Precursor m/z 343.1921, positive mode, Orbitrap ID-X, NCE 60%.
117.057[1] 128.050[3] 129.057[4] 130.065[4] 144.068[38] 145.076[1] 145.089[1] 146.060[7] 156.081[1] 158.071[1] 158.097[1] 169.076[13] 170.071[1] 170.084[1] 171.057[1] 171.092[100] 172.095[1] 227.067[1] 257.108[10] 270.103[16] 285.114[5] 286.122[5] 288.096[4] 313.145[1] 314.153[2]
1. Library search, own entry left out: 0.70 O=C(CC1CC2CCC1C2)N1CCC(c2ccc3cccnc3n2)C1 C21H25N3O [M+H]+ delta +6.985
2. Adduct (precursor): [M+H]+
3. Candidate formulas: C11H27FN6O3S (-0.3 ppm), C22H22N4 (+1.1 ppm), C15H32Cl2N2O2 (+2.2 ppm), C12H20F2N10 (+2.3 ppm), C11H25ClF2N8 (-3.1 ppm); 22 CHNOPSFCl formulas within 5 ppm
4. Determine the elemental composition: C22H22N4
5. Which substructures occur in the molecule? benzene ring; pyridine
6. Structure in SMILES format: CCn1c(=NN=c2ccc3ccccc3n2CC)ccc2ccccc21
